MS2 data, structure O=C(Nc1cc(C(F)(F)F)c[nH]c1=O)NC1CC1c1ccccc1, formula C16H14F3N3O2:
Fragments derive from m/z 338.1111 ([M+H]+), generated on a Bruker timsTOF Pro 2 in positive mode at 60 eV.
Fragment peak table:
BEGIN PEAKS
91.055,0.07
115.055,0.08
117.071,0.07
141.027,1.00
149.033,0.10
159.017,0.09
161.033,0.14
179.043,0.24
END PEAKS
Ion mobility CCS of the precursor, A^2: 168.7
